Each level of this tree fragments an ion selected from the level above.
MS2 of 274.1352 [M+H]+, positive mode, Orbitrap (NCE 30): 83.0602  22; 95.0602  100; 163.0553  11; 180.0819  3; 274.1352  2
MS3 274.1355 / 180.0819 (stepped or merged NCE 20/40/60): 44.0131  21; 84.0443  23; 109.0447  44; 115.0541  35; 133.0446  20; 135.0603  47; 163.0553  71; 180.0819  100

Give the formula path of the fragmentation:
C15H17FN3O+, minus C5H6N2 gives C10H11FNO+
1. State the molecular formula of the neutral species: C15H16FN3O
2. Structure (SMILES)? Cc1[nH]ncc1CNC(=O)C1CC1c1ccc(F)cc1
